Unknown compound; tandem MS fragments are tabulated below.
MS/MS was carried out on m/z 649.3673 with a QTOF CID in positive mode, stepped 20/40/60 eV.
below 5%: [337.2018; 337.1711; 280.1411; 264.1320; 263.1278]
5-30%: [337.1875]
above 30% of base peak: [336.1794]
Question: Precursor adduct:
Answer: [2M+Na]+
Question: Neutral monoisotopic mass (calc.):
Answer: 313.1903
Question: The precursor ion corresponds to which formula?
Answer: C34H46N10NaO2+
Question: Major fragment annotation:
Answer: 336.1794 C17H23N5NaO+
Question: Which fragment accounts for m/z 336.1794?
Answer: C17H23N5NaO+
Question: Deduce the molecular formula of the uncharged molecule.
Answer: C17H23N5O
Question: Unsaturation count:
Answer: 9
Question: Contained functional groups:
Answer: amide; secondary amine; benzene ring
Question: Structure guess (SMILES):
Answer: CNC(=O)CC(C)NCc1nnn(-c2ccccc2)c1C1CC1
Question: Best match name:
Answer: 3-{[(5-cyclopropyl-1-phenyl-1H-1,2,3-triazol-4-yl)methyl]amino}-N-methylbutanamide
